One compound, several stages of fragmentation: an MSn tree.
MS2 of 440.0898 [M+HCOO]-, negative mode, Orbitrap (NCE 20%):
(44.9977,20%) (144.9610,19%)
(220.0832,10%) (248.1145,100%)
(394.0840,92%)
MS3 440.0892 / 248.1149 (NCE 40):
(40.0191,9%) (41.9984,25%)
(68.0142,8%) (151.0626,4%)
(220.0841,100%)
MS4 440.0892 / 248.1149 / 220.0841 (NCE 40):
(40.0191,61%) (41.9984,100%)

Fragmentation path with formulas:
C18H20Cl2N5O4-, minus C7H6Cl2O2 gives C11H14N5O2-, minus C2H4 gives C9H10N5O2-
FORMULA	C17H19Cl2N5O2
SMILES	Cc1nnc(CNC(=O)C2CCCN2C(=O)c2cc(Cl)ccc2Cl)n1C
